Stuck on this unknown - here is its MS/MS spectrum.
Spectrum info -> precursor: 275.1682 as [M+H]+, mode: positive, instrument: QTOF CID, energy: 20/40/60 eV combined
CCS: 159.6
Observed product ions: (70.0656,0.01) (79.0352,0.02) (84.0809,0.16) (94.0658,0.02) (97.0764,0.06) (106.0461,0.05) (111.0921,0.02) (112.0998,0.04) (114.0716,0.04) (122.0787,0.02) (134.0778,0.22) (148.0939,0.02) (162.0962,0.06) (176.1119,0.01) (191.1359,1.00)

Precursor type [M+H]+; M(neutral) = 275.1682 - 1.0073 = 274.1609 Da.
Considering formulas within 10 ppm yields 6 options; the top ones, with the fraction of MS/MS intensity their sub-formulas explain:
C14H24ClFN2 -1.0 ppm, 19%
C12H20F2N4O +1.5 ppm, 98%
C9H21F3N4O2 -2.7 ppm, 1%
C15H19FN4 +5.6 ppm, 19%
C12H23FN4S -6.6 ppm, 19%
m/z 191.1359 -> C9H17F2N2+ (from C12H20F2N4O); no match within C15H19FN4.
Since C12H20F2N4O explains more fragment intensity than any rival, it was chosen (+1.5 ppm, RDBE 4).
Which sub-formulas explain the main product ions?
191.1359 C9H17F2N2+, loss of C3H4N2O
162.0962 C7H12F2N2+, loss of C5H9N2O
134.0778 C6H10F2N+, loss of C6H11N3O
112.0998 C6H12N2+, loss of C6H9F2N2O
106.0461 C4H6F2N+, loss of C8H15N3O
97.0764 C5H9N2+, loss of C7H12F2N2O
84.0809 C5H10N+, loss of C7H11F2N3O
Matched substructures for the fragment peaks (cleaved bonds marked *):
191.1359 *C(C)N1CCN(CC(C)(F)F)CC1
162.0962 *N1CCN(CC(C)(F)F)CC1
112.0998 *C(C)N1CCN(*)CC1
97.0764 *CN1CCN(*)CC1
Best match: Cc1noc(C(C)N2CCN(CC(C)(F)F)CC2)n1 [C12H20F2N4O]
